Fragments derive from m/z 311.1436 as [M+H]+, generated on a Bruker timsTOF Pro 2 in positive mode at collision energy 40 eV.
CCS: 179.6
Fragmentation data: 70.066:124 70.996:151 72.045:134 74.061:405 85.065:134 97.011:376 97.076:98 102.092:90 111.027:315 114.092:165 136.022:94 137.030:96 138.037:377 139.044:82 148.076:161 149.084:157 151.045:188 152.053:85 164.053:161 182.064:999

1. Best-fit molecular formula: C15H22N2O3S
2. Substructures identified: amide, tertiary amine, morpholine, thiophene
3. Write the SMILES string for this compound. O=C(CN1CCOC(c2cccs2)C1)NCC1CCCO1
